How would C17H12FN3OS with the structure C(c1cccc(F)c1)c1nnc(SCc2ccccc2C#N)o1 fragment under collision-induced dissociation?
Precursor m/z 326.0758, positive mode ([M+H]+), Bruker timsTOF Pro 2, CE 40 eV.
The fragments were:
{(89.039,11.9)[C7H5+] (116.050,100.0)[C8H6N+]}
CCS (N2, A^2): 171.8
